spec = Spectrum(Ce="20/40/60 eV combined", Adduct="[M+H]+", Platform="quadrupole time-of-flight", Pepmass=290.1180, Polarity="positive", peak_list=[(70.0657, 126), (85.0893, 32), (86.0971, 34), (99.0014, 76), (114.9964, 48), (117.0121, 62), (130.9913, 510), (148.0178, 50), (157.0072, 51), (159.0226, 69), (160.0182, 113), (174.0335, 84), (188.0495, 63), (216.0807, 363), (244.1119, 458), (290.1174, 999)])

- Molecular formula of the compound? C11H19N3O4S
- SMILES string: CCn1nccc1S(=O)(=O)NC(CC(C)C)C(=O)O
